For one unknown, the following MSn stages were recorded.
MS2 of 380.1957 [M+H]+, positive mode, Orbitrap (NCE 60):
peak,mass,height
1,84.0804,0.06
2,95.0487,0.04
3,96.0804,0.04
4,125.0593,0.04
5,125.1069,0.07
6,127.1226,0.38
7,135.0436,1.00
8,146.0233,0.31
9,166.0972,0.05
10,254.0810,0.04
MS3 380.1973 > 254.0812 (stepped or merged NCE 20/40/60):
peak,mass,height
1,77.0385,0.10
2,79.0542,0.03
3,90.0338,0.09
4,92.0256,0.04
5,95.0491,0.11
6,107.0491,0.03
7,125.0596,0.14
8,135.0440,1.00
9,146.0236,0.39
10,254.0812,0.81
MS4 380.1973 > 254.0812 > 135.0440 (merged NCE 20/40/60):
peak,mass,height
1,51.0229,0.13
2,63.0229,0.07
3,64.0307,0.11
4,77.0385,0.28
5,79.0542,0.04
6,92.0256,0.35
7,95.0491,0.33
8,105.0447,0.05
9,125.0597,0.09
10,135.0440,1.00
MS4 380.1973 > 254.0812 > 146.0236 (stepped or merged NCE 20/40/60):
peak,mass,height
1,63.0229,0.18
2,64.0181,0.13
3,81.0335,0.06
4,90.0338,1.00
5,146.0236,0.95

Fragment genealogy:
C22H26N3O3+ -(C7H14N2)-> C15H12NO3+ -(C7H5NO)-> C8H7O2+
C22H26N3O3+ -(C7H14N2)-> C15H12NO3+ -(C7H8O)-> C8H4NO2+
Formula	C22H25N3O3
Smiles	COc1ccc(C(=O)Nc2ccccc2C(=O)N2CCN3CCCC3C2)cc1
